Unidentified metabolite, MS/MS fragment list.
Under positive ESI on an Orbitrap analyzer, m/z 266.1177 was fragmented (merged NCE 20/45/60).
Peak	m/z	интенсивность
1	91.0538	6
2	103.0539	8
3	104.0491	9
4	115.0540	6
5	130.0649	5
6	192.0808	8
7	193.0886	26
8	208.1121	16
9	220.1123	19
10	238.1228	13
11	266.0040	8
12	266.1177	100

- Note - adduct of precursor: [M+H]+
- How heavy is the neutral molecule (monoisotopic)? 265.1103
- Elemental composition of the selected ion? C17H16NO2+
- Fragment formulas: 238.1228 C16H16NO+, 220.1123 C16H14N+, 208.1121 C15H14N+, 193.0886 C14H11N+, 192.0808 C14H10N+, 130.0649 C9H8N+, 115.0540 C9H7+, 104.0491 C7H6N+
- Assign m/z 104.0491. C7H6N+
- Neutral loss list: CO (carbon monoxide) to 238.1228, CH2O2 (formic acid (or H2O + CO)) to 220.1123, C3H6O2 (C3H6O2 (methyl acetate or propionic acid)) to 192.0808
- Write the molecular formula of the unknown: C17H15NO2
- Total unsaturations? 11
- Functional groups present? lactone, benzene ring
- Any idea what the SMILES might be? O=C1CC(N=C(c2ccccc2)c2ccccc2)CO1
